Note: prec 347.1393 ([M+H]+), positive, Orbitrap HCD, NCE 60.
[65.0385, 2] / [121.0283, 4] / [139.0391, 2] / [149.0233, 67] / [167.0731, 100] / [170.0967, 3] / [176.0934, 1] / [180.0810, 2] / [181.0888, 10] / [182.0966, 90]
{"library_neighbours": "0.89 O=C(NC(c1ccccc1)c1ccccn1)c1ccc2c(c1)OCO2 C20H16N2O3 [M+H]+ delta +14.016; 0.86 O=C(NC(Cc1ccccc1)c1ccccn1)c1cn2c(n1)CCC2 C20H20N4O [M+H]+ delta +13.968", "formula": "C21H18N2O3", "groups": "amide; benzene ring; pyridine", "smiles": "Cc1cccc(-c2ncccc2CNC(=O)c2ccc3c(c2)OCO3)c1", "name": "N-{[2-(3-METHYLPHENYL)PYRIDIN-3-YL]METHYL}-2H-1,3-BENZODIOXOLE-5-CARBOXAMIDE"}
